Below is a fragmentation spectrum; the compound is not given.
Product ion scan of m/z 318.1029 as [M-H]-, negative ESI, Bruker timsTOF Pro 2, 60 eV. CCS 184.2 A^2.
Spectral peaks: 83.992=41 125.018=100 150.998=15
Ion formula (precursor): C14H16N5O2S-. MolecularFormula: C14H17N5O2S. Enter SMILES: O=C(Nc1nc2c(s1)COCC2)NC1CCc2[nH]ncc2C1.
